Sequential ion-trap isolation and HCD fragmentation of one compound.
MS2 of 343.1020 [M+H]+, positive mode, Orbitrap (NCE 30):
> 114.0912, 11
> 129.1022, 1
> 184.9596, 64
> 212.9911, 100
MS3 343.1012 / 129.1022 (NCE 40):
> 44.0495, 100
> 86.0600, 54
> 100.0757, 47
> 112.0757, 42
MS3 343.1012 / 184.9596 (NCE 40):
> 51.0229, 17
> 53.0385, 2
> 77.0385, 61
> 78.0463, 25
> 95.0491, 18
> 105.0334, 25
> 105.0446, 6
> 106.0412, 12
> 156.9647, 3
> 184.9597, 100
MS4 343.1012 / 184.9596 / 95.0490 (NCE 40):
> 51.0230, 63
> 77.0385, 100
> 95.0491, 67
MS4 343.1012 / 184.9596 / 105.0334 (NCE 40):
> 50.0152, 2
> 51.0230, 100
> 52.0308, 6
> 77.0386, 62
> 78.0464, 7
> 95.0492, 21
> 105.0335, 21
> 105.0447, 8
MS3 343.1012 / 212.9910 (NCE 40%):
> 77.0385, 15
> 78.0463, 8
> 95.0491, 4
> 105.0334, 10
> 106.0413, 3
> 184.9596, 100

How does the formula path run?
C15H24BrN2O2+, minus C9H11BrO gives C6H13N2O+
C15H24BrN2O2+, minus C8H18N2O gives C7H6BrO+
C15H24BrN2O2+, minus C6H14N2O gives C9H10BrO+
1. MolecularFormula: C15H23BrN2O2
2. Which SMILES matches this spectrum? CCOc1ccc(CNCCN2CCOCC2)cc1Br
